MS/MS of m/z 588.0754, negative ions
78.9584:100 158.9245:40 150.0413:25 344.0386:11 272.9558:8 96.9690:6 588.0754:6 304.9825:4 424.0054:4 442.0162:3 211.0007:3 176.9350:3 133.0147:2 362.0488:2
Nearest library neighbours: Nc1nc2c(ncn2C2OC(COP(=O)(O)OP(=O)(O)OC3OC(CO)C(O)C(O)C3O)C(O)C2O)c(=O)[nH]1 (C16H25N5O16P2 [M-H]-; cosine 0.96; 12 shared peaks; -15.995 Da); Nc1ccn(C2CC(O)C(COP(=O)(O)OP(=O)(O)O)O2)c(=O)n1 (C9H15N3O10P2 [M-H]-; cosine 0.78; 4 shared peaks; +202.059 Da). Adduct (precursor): [M-H]-. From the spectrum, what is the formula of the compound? C16H25N5O15P2. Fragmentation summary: 211.0007 C5H8O7P-; 176.9350 H3O7P2-; 158.9245 HO6P2-; 96.9690 H2O4P-; 78.9584 O3P-. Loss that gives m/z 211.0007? C11H16N5O8P. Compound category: Purine nucleotides. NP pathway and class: Carbohydrates; Nucleosides; Purine nucleos(t)ides. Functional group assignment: alcohol, phosphate, imidazole, pyrimidine. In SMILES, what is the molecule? CC1OC(OP(=O)(O)OP(=O)(O)OCC2OC(n3cnc4c(=O)nc(N)[nH]c43)C(O)C2O)C(O)C(O)C1O. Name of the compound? GDP-L-fucose. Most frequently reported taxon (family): Hominidae. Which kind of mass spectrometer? Orbitrap ID-X. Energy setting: NCE 20/45/60 merged.
